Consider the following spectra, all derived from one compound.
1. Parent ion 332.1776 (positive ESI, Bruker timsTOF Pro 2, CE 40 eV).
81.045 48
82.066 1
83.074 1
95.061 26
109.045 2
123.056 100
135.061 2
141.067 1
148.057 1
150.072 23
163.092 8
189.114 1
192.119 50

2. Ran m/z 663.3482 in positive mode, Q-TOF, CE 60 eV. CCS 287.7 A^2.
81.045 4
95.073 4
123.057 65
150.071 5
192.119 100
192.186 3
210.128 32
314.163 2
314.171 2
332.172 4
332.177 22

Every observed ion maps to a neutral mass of 331.1703 from 332.1776 as [M+H]+, 331.1705 from 663.3482 as [2M+H]+.
Question: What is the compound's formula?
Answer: C18H22FN3O2
Question: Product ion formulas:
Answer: from the [M+H]+ precursor, 192.119 C12H15FN+, 163.092 C11H12F+, 150.072 C9H9FN+
Question: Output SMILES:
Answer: c1cccc(CC2(O)CCN(C(=O)CCc3cnc[nH]3)CC2)c1F
